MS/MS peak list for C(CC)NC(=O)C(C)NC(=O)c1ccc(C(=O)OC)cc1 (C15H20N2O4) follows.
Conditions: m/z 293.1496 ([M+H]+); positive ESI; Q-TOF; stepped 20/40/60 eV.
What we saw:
75.023 8 C6H3+
103.018 21 C7H3O+
119.013 7 C7H3O2+
120.021 6 C7H4O2+
135.045 26 C8H7O2+
163.040 100 C9H7O3+
206.082 26 C11H12NO3+
Collision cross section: 174.7
